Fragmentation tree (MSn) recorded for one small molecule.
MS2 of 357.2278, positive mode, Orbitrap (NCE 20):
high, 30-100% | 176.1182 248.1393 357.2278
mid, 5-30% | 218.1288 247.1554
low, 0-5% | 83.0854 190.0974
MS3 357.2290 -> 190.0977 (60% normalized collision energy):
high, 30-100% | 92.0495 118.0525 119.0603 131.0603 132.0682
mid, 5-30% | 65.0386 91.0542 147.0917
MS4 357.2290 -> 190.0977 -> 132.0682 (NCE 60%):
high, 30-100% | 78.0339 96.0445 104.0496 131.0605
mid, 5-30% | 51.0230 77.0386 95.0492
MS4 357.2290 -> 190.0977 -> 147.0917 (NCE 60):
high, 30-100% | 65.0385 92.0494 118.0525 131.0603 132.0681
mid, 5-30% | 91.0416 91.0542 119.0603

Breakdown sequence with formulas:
C20H29N4O2+ -(C10H17NO)-> C10H12N3O+ -(C2H4NO)-> C8H8N2+
C20H29N4O2+ -(C10H17NO)-> C10H12N3O+ -(CHNO)-> C9H11N2+
Q: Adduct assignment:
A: [M+H]+
Q: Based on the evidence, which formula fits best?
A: C20H28N4O2
Q: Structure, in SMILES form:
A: O=C(C1CN(C(=O)C2CCCCC2)C1)N1CCC(c2ccncn2)CC1
